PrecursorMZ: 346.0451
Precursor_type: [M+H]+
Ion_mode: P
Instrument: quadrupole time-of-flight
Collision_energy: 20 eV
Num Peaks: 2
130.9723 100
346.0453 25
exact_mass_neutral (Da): 345.0372
Formula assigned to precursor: C13H17ClN3O2S2+
For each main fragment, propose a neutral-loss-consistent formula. 130.9723 C5H4ClS+
Give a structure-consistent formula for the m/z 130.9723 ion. C5H4ClS+
The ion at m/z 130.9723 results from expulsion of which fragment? C8H13N3O2S
Proposed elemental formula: C13H16ClN3O2S2
RDBE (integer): 7
Structural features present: sulfone; tertiary amine; thiophene; pyrazole; aryl chloride
Give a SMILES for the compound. Cn1cc(C2CS(=O)(=O)CCN2Cc2ccc(Cl)s2)cn1
